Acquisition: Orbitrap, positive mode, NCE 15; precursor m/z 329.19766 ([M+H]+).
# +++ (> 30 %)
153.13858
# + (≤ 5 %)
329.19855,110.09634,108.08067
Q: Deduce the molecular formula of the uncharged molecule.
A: C18H24N4O2
Q: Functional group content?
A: methoxy; secondary amine; tertiary amine; benzene ring; pyrrolidine
Q: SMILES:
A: COc1ccc(-c2noc(C(C)N3CCC4(CCNC4)C3)n2)cc1
Q: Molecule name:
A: 2-{1-[3-(4-methoxyphenyl)-1,2,4-oxadiazol-5-yl]ethyl}-2,7-diazaspiro[4.4]nonane
